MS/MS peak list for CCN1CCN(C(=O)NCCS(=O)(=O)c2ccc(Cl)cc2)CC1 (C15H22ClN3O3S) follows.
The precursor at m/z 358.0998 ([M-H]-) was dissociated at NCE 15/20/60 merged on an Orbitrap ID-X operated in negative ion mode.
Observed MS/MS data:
M/Z & Abund \\
63.9623 & 20 \\
78.9860 & 12 \\
135.0368 & 7 \\
174.9623 & 32 \\
188.9780 & 100 \\
284.0950 & 8 \\
